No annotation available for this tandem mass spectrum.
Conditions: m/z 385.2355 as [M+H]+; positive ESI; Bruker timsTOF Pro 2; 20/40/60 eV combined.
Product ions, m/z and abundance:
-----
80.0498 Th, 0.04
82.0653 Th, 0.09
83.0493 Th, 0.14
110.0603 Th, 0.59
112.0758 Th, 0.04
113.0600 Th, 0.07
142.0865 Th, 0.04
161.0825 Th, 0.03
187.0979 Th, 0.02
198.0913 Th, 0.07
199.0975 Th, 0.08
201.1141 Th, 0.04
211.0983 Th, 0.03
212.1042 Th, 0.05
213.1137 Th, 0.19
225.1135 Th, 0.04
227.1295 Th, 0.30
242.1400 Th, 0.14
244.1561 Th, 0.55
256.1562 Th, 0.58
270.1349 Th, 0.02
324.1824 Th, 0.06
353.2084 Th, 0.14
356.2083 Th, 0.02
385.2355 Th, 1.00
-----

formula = C20H28N6O2
smiles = COCC1(C(=O)N2CCC(c3nccc(-c4cnn(C)c4)n3)CC2)CCNC1
